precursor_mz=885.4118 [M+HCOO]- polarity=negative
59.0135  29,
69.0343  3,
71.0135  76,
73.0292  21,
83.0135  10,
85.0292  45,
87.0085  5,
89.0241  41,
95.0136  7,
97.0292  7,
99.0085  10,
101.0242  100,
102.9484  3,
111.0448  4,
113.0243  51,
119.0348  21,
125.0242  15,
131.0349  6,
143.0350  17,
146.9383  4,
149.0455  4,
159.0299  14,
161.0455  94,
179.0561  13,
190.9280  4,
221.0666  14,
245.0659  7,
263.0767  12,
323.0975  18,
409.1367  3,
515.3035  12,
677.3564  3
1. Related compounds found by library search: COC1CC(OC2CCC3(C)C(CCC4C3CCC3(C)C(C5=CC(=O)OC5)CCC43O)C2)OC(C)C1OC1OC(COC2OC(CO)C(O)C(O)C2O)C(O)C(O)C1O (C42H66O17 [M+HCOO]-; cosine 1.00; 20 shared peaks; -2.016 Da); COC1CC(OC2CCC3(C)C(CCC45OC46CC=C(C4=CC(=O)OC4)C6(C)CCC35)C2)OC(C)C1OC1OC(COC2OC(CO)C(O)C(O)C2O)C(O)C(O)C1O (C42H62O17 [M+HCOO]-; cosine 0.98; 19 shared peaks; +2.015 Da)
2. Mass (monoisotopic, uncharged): 840.4144
3. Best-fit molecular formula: C42H64O17
4. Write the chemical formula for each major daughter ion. 161.0455 C6H9O5-; 101.0242 C4H5O3-; 71.0135 C3H3O2-
5. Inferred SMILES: COC1CC(OC2CCC3(C)C(=CCC4C3CCC3(C)C(C5=CC(=O)OC5)CCC43O)C2)OC(C)C1OC1OC(COC2OC(CO)C(O)C(O)C2O)C(O)C(O)C1O
6. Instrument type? Orbitrap ID-X
7. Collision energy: merged NCE 15/20/30/60
